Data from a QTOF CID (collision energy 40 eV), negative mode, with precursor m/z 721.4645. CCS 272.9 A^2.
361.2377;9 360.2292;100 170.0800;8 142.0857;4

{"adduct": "[2M-H]-", "formula": "C20H31N3O3", "groups": "carboxylic acid, amide, tertiary amine, benzene ring, piperazine", "smiles": "CCC(C)N(CC(=O)O)CC(=O)N1CCN(Cc2ccccc2C)CC1"}
